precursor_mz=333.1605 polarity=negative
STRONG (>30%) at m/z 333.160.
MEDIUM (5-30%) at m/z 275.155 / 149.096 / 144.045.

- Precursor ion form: [M-H]-
- Possible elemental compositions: C18H26ClF3 (+0.8 ppm), C21H22N2O2 (-1.1 ppm), C14H27F4O2P (-2.1 ppm), C16H25F3N2S (-3.8 ppm); 20 CHNOPSFCl formulas within 5 ppm
- Determine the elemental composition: C21H22N2O2
- Major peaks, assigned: 275.155 C19H19N2-, 149.096 C10H13O-
- Which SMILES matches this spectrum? CC(C)(C)c1ccc(OCC(=O)Nc2cccc3ncccc23)cc1
- Instrument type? Orbitrap ID-X
- Energy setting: 20% (normalized)
